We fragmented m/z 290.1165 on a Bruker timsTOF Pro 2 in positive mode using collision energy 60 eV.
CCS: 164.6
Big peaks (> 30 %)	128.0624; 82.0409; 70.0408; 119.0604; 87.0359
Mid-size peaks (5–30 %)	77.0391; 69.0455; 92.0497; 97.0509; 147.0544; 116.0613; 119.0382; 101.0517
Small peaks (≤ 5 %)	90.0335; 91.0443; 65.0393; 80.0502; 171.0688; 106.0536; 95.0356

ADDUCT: [M+H]+
FORMULA: C12H12FN7O
SMILES: O=c1n(Cc2ncnn2CCF)nnn1-c1ccccc1
